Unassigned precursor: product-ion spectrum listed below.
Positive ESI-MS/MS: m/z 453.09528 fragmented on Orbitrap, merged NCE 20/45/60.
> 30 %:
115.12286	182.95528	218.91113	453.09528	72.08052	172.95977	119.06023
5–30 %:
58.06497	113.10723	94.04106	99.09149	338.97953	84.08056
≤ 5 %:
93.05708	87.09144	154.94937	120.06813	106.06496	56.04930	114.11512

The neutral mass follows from [M+H]+ as 453.09528 - 1.0073 = 452.0880 Da.
Allowing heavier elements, C19H25BrN4O2S fits at -0.3 ppm (RDBE 9).
Given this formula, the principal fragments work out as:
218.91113 C6H4BrO2S+, loss of C13H22N4
119.06023 C7H7N2+, loss of C12H19BrN2O2S
115.12286 C6H15N2+, loss of C13H11BrN2O2S
72.08052 C4H10N+, loss of C15H16BrN3O2S
58.06497 C3H8N+, loss of C16H18BrN3O2S
Parts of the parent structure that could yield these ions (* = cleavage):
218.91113 *S(=O)(=O)c1ccc(Br)cc1
119.06023 *NCC(*)c1cccnc1
115.12286 *N1CCN(CC)CC1
Spectrum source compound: C1CN(C(CNS(=O)(=O)c2ccc(Br)cc2)c2cccnc2)CCN1CC, C19H25BrN4O2S.
